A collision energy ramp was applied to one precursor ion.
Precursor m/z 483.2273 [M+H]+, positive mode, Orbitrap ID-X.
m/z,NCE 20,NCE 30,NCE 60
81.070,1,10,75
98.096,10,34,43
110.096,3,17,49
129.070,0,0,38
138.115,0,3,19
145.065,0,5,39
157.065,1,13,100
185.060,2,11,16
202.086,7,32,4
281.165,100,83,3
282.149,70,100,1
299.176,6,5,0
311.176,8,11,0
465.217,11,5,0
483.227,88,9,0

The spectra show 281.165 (C18H21N2O+) as the strongest signal at low energy, with 157.065 (C11H9O+) taking its place at high energy.
1. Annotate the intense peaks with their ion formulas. 465.217 C30H29N2O3+; 311.176 C19H23N2O2+; 282.149 C18H20NO2+; 281.165 C18H21N2O+; 202.086 C12H12NO2+; 185.060 C12H9O2+; 157.065 C11H9O+; 145.065 C10H9O+
2. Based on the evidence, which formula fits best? C30H30N2O4
3. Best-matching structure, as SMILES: O=C(COc1ccc2ccccc2c1)NC1CCCCC1NC(=O)COc1ccc2ccccc2c1
4. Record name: 2-(2-naphthyloxy)-N-(2-{[(2-naphthyloxy)acetyl]amino}cyclohexyl)acetamide
